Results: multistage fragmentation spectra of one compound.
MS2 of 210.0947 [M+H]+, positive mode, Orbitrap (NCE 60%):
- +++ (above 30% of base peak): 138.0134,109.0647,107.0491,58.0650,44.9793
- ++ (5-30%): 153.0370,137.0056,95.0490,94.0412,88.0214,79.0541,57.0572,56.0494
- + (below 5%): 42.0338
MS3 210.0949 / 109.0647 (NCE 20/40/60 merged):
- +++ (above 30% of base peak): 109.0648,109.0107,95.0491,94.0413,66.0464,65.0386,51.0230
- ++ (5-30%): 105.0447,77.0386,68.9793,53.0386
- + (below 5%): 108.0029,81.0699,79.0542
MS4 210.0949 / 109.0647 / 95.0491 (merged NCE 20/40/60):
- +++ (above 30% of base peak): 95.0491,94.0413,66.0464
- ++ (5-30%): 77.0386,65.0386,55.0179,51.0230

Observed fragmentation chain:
C11H16NOS+, minus C4H7NS gives C7H9O+, minus CH2 gives C6H7O+
Formula: C11H15NOS
Chemical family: Organoheterocyclic compounds / Benzothiazepines
Proposed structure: COc1ccc2c(c1)CN(C)CCS2
